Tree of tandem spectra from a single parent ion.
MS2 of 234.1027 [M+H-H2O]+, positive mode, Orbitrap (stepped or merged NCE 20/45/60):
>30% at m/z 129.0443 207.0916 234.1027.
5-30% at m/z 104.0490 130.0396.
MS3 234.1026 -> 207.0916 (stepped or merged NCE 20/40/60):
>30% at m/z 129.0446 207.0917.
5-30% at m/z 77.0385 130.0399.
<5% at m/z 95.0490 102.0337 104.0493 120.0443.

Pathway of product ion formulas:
C15H12N3+ -(CHN)-> C14H11N2+
Provide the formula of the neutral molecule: C15H13N3O. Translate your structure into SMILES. NC1N=C(c2ccccc2)c2ccccc2NC1=O.
